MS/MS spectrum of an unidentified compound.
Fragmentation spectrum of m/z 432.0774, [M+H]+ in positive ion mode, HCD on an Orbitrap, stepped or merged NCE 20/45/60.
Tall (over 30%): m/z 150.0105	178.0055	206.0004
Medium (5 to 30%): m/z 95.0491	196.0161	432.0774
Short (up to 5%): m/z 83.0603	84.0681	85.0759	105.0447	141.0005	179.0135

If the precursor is [M+H]+, then M = 432.0774 - 1.0073 = 431.0701 Da.
144 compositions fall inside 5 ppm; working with C20H18ClN3O4S (-1.2 ppm; RDBE 13).
Which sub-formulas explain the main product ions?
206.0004 C10H5ClNO2+, loss of C10H14N2O2S
178.0055 C9H5ClNO+, loss of C11H14N2O3S
150.0105 C8H5ClN+, loss of C12H14N2O4S
85.0759 C4H9N2+, loss of C16H10ClNO4S
Rough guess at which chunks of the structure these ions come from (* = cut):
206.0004 *C(=O)c1cc(=O)[nH]c2ccc(Cl)cc12
178.0055 *c1cc(=O)[nH]c2ccc(Cl)cc12
85.0759 *N1CCN(*)CC1
Taken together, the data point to O=C(c1cc(=O)[nH]c2ccc(Cl)cc12)N1CCN(S(=O)(=O)c2ccccc2)CC1 (C20H18ClN3O4S).
